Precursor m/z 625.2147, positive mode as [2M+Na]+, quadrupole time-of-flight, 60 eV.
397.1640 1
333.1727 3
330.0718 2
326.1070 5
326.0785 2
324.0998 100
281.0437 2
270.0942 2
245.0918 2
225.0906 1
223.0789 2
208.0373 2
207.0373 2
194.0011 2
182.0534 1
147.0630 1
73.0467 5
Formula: C14H17F2NO4
Groups: amide, phenol, methoxy, benzene ring, morpholine, aryl fluoride
Smiles: COCCC1COCCN1C(=O)c1ccc(O)c(F)c1F
